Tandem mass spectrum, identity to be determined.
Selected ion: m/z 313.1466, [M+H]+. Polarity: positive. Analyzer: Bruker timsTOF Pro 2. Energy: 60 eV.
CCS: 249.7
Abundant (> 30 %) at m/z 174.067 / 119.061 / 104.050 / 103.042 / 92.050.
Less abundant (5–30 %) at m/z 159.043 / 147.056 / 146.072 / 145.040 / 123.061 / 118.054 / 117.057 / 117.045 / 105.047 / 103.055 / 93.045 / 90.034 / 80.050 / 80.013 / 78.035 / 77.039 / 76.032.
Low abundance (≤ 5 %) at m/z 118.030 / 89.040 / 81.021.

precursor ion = C17H18FN4O+
fragments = 174.067 C9H8N3O+; 159.043 C8H5N3O+; 146.072 C8H8N3+; 145.040 C8H5N2O+; 123.061 C8H8F+; 117.045 C7H5N2+; 103.055 C8H7+; 77.039 C6H5+
formula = C17H17FN4O
groups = amide; benzene ring; pyrazole; aryl fluoride
smiles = Cn1ncc(C(=O)NCCc2ccccc2F)c1-n1cccc1
name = N-[2-(2-fluorophenyl)ethyl]-1-methyl-5-(1H-pyrrol-1-yl)-1H-pyrazole-4-carboxamide
